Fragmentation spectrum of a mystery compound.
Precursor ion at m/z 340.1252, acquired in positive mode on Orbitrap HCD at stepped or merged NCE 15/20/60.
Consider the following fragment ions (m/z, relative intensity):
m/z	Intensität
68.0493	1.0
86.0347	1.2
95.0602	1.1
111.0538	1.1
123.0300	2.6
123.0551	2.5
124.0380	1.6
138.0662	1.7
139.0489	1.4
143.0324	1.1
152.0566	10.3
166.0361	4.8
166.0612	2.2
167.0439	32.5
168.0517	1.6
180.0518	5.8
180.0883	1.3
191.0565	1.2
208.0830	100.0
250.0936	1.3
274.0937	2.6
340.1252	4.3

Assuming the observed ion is [M+H]+, M is 340.1252 - 1.0073 = 339.1179 Da.
Of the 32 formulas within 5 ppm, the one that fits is C13H17N5O6 (+0.1 ppm, RDBE 8).
Identify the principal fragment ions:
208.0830 C8H10N5O2+, loss of an anhydropentose (C5H8O4)
180.0518 C6H6N5O2+, loss of C7H12O4
167.0439 C5H5N5O2+, loss of C8H13O4
166.0361 C5H4N5O2+, loss of C8H14O4
152.0566 C5H6N5O+, loss of C8H12O5; protonated guanine
Candidate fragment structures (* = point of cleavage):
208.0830 *n1c(=O)n(CC=C)c2c(=O)nc(N)[nH]c21
180.0518 *Cn1c(=O)n(*)c2[nH]c(N)nc(=O)c21
167.0439 *n1c(=O)n(*)c2c(=O)nc(N)[nH]c21
166.0361 *n1c(=O)n(*)c2c(=O)nc(N)[nH]c21
Chemical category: Nucleosides, nucleotides, and analogues / Purine nucleosides
Output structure n1(CC=C)c(=O)n(C2OC(CO)C(O)C2O)c2[nH]c(N)nc(=O)c21, formula C13H17N5O6.
